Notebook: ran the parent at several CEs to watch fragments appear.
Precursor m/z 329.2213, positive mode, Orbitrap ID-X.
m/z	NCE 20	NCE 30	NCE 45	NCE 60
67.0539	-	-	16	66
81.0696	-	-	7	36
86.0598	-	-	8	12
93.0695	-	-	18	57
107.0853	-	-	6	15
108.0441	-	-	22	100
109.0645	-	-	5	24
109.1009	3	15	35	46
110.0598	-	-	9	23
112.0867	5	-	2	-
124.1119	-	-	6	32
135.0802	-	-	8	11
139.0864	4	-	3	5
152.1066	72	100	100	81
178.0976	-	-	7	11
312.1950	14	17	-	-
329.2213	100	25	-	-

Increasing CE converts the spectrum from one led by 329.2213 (C20H29N2O2+) to one led by 108.0441 (C6H6NO+).
1. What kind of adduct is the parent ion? [M+H]+
2. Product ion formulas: 312.1950 C20H26NO2+, 152.1066 C9H14NO+, 135.0802 C9H11O+, 124.1119 C8H14N+, 110.0598 C6H8NO+, 109.1009 C8H13+, 109.0645 C7H9O+, 108.0441 C6H6NO+
3. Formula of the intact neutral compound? C20H28N2O2
4. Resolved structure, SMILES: O=C(CC1CC2CCC(C1)N2)Nc1ccc(OC2CCCC2)cc1
